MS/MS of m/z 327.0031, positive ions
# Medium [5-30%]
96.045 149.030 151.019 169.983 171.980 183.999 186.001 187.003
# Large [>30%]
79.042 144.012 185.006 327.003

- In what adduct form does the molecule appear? [M+H]+
- Possible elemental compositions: C8H14ClF2O5PS (+0.6 ppm), C8H6ClF3N6OS (-1.9 ppm), C13H11ClN2O2S2 (+2.4 ppm), C11H4F6N2OS (+3.0 ppm); 110 CHNOPSFCl formulas within 10 ppm
- Neutral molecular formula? C13H11ClN2O2S2
- Compound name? 6-chloro-4-(pyridine-3-sulfonyl)-3,4-dihydro-2H-1,4-benzothiazine
- Proposed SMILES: O=S(=O)(c1cccnc1)N1CCSc2ccc(Cl)cc21
- Instrument: Bruker timsTOF Pro 2
- Energy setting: 20/40/60 eV combined
- Collision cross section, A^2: 168.7
